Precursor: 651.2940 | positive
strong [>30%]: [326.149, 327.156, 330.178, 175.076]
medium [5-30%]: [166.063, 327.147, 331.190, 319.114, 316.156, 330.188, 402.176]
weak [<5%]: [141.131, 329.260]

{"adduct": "[2M+H]+", "formula": "C18H19N3O3", "smiles": "O=C(C1CC1c1ccc2c(c1)OCCO2)N1CCc2[nH]ncc2C1", "instrument": "Bruker timsTOF Pro 2", "collision_energy": "stepped 20/40/60 eV", "ccs": "247.1"}
